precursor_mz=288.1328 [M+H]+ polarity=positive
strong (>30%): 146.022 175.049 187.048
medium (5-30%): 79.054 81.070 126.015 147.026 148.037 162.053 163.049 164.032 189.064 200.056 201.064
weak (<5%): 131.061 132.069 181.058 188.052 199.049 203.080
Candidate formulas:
C8H22FN5OS2 (+1.9 ppm), C13H16F3N3O (+3.4 ppm), C10H23ClFN3OS (+7.3 ppm), C9H23Cl2N5O (-8.5 ppm), C12H18FN3O4 (-9.1 ppm); 27 CHNOPSFCl formulas within 10 ppm
MolecularFormula:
C13H16F3N3O
Q: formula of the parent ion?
C13H17F3N3O+
Which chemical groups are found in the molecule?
amide; pyridine; piperidine; trifluoromethyl
Identify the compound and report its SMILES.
CC1CCC(C(N)=O)CN1c1cc(C(F)(F)F)ccn1
Name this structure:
6-methyl-1-[4-(trifluoromethyl)pyridin-2-yl]piperidine-3-carboxamide
MS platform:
Bruker timsTOF Pro 2
CE:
60 eV
CCS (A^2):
158.5
